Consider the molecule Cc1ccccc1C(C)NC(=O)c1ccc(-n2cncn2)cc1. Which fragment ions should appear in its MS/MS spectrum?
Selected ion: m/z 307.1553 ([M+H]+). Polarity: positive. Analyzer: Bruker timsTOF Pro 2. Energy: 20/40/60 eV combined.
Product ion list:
307.156 100 C18H19N4O+
189.078 60 C9H9N4O+
146.072 9 C8H8N3+
145.064 14 C10H9O+
119.061 13
103.018 11 C7H3O+
92.050 7 C6H6N+
77.039 4 C6H5+
CCS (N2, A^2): 192.0
